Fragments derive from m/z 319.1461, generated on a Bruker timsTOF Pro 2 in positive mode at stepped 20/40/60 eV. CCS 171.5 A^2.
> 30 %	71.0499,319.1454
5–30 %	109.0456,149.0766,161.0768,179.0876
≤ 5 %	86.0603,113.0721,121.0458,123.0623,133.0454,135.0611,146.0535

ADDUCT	[M+H]+
NEUTRAL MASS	318.1380
CANDIDATE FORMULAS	C15H24FO4P (-2.5 ppm), C17H19FN2O3 (+2.7 ppm), C20H18N2O2 (+6.3 ppm), C10H22N8S2 (-6.5 ppm), C10H24F2N4OS2 (+9.0 ppm); 47 CHNOPSFCl formulas within 10 ppm
FORMULA	C17H19FN2O3
PRECURSOR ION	C17H20FN2O3+
FRAGMENTS	179.0876 C11H12FO+; 161.0768 C11H10F+; 149.0766 C10H10F+; 109.0456 C7H6F+; 71.0499 C4H7O+
GROUPS	benzene ring; aryl fluoride
SMILES	Fc1cccc(C2(c3nc(C4CCCO4)no3)CCOCC2)c1
NAME	5-[4-(3-fluorophenyl)oxan-4-yl]-3-(oxolan-2-yl)-1,2,4-oxadiazole
